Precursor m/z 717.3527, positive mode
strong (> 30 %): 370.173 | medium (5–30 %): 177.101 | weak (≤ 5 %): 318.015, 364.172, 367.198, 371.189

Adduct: [2M+Na]+
Neutral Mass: 347.1821
Formula: C16H24F3N3O2
Smiles: O=C(NC1CC1)C1CCCN1C(=O)NC(C1CCCC1)C(F)(F)F
Instrument: Bruker timsTOF Pro 2
Collision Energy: 60 eV
Ccs: 257.6
